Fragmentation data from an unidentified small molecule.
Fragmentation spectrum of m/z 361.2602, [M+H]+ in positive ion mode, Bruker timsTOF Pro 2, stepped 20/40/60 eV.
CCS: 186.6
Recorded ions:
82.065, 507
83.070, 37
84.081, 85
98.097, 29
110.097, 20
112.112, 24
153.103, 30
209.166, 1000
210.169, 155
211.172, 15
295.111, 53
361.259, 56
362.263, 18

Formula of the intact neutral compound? C20H32N4O2
What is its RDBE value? 7
Substructure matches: amide, tertiary amine, pyridine, piperidine, pyrrolidine
Which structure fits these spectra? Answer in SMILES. CC1CCCN(C(=O)CN2CCC(Oc3ccnc(CN(C)C)c3)C2)C1
